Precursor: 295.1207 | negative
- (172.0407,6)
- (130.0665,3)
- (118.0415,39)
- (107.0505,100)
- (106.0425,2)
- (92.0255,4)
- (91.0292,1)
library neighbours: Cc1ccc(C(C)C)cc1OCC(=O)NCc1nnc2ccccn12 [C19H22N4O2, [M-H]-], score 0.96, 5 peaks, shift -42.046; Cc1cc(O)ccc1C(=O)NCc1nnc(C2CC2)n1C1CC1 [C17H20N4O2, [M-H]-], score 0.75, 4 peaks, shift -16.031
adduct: [M-H]-
formula: C16H16N4O2
smiles: Cc1cccc(OCC(=O)NCc2nnc3ccccn23)c1
instrument: Bruker timsTOF Pro 2
collision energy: 40 eV
ccs: 166.7
